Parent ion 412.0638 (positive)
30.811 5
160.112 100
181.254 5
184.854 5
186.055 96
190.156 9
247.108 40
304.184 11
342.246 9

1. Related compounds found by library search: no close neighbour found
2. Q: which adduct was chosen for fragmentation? [M+Na]+
3. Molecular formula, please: C18H20BrN3O2
4. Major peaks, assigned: 186.055 C11H8NO2+; 160.112 C11H14N+
5. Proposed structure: c1(C2CCCN2CC(=O)Nc2ccc(Br)cn2)ccc(OC)cc1
6. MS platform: Bruker timsTOF Pro 2
7. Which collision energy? stepped 20/40/60 eV
8. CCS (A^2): 206.4
